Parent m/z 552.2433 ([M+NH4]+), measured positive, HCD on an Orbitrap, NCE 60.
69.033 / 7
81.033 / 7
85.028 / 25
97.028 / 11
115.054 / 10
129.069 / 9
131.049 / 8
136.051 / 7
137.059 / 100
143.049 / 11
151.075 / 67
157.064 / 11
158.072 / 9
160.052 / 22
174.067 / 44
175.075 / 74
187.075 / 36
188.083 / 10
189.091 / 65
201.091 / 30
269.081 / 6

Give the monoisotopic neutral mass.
534.2101
Possible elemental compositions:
C27H34O11 (-1.2 ppm), C20H36F6O7S (+1.6 ppm), C20H34N6O9S (-2.5 ppm), C21H30ClF3N8O3 (+2.5 ppm), C20H32ClFN8O6 (-4.2 ppm); 213 CHNOPSFCl formulas within 5 ppm
Write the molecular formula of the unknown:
C27H34O11
Chemical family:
Lignan glycosides
NP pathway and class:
Shikimates and Phenylpropanoids; Lignans
SMILES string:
O(C)c1cc(C2OCC3C(c4ccc(OC5OC(CO)C(O)C(O)C5O)c(OC)c4)OCC23)ccc1OC
What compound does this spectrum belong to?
Phillyrin
What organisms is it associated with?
Forsythia suspensa, Phillyrea latifolia and 9 more
